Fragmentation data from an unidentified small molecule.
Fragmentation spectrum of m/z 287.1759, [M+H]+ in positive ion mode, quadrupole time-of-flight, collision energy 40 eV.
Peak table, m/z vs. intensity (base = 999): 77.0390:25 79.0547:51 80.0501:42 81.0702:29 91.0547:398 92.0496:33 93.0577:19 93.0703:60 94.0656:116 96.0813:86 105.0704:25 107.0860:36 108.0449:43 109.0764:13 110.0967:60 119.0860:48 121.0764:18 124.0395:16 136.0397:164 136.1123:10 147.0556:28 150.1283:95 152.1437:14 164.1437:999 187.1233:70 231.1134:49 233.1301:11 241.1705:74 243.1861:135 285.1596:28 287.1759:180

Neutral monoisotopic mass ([M+H]+): 287.1759 - 1.0073 = 286.1686 Da
10 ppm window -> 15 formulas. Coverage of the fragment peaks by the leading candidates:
C17H22N2O2 +1.7 ppm, 100%
C12H23ClN6 +4.7 ppm, 83%
C10H19FN8O +7.1 ppm, 83%
Note: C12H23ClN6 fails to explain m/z 243.1861, but C17H22N2O2 accounts for it as C16H23N2+.
Looks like C17H22N2O2 is the answer: fragments fit, +1.7 ppm, RDBE 8.
Peak-by-peak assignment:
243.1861 C16H23N2+, loss of carbon dioxide (CO2)
241.1705 C16H21N2+, loss of formic acid (or H2O + CO) (CH2O2)
187.1233 C12H15N2+, loss of C5H8O2
164.1437 C11H18N+, loss of C6H5NO2
150.1283 C10H16N+, loss of C7H7NO2
136.0397 C7H6NO2+, loss of C10H17N
96.0813 C6H10N+, loss of C11H13NO2
94.0656 C6H8N+, loss of C11H15NO2
91.0547 C7H7+, loss of C10H16N2O2
For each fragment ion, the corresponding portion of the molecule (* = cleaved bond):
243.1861 *c1cccnc1CN1CCCC2(CC=CCC2)C1
241.1705 *c1cccnc1CN1CCCC2(CC=CCC2)C1
164.1437 *CN1CCCC2(CC=CCC2)C1
150.1283 *N1CCCC2(CC=CCC2)C1
Thus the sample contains 2-({2-azaspiro[5.5]undec-8-en-2-yl}methyl)pyridine-3-carboxylic acid (C17H22N2O2), drawn as C1C=CCC2(C1)CCCN(Cc1ncccc1C(=O)O)C2.
